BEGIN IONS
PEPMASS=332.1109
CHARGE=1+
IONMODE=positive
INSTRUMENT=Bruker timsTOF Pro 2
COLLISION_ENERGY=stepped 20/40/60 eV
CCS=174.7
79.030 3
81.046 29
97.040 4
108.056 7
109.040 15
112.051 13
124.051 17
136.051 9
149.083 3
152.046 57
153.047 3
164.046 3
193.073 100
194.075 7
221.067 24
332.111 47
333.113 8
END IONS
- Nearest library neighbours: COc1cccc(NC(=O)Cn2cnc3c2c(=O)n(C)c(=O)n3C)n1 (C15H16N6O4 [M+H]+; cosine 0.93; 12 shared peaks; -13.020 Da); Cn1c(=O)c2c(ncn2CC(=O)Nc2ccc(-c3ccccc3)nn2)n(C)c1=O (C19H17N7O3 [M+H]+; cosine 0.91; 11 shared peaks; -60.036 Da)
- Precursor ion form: [M+H]+
- Candidate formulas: C13H13N7O4 (+2.2 ppm), C10H19F2N3O5S (+6.9 ppm), C13H14ClN9 (-7.4 ppm); 64 CHNOPSFCl formulas within 10 ppm
- What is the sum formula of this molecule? C13H13N7O4
- PRECURSOR_FORMULA: C13H14N7O4+
- Can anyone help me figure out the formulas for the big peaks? 193.073 C8H9N4O2+, 152.046 C6H6N3O2+, 81.046 C4H5N2+
- Canonical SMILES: Cn1c(=O)c2c(ncn2CC(=O)Nc2ccc(O)nn2)n(C)c1=O
- State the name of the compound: 2-(1,3-dimethyl-2,6-dioxo-2,3,6,7-tetrahydro-1H-purin-7-yl)-N-(6-hydroxypyridazin-3-yl)acetamide
